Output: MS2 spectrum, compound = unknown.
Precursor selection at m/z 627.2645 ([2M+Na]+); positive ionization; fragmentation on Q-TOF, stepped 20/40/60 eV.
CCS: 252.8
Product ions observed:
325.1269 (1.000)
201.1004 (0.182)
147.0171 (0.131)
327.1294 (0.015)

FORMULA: C15H18N4O3
SMILES: Cc1cc(NC(=O)N2CCN(c3cccc(O)c3)CC2)no1
